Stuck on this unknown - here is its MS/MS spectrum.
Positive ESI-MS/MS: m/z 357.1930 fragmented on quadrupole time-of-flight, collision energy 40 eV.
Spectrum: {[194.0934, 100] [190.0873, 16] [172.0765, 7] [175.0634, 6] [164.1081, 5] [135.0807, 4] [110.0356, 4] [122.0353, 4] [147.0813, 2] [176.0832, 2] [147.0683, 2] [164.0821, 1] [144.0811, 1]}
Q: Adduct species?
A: [M+H]+
Q: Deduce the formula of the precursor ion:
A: C19H25N4O3+
Q: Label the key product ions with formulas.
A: 194.0934 C9H12N3O2+, 190.0873 C11H12NO2+, 172.0765 C11H10NO+
Q: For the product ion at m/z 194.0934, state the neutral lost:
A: C10H13NO
Q: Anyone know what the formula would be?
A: C19H24N4O3
Q: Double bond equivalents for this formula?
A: 10
Q: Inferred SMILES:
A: COc1ccc2c(c1)CN(C(=O)Nc1ccnn1CC1CCOC1)CC2
